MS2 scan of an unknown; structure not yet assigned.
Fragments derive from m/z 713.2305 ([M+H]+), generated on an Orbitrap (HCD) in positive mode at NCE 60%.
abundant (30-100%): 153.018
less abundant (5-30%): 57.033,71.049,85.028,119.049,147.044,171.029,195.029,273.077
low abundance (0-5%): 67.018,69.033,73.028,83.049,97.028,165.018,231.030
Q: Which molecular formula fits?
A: C32H40O18
Q: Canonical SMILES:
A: CC1OC(OC2C(Oc3cc(O)c4c(c3)OC(c3ccc(O)cc3)CC4=O)OC(COC3OCC(O)C(O)C3O)C(O)C2O)C(O)C(O)C1O
Q: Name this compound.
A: Theaflavanoside II
Q: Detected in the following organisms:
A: Camellia sinensis
